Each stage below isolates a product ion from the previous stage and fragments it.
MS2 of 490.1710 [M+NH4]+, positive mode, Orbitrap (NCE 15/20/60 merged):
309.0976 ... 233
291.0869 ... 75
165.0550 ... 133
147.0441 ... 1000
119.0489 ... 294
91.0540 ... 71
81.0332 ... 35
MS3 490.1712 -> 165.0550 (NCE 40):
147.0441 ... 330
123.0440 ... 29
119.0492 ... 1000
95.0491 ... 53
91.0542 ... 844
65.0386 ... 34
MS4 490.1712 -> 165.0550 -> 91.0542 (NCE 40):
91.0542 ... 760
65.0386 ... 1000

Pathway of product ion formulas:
C24H28NO10+ -(C15H19NO7)-> C9H9O3+ -(C2H2O3)-> C7H7+
1. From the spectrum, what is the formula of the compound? C24H24O10
2. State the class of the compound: Lipids and lipid-like molecules > Fatty Acyls > Fatty acyl glycosides
3. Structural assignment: c1cc(C=CC(=O)OCC2OC(OC(=Cc3ccccc3)C(=O)O)C(O)C(O)C2O)ccc1O
